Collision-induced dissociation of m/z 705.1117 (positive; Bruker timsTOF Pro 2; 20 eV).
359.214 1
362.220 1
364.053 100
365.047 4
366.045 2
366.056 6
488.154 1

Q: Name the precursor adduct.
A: [2M+Na]+
Q: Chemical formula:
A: C12H15N5O3S2
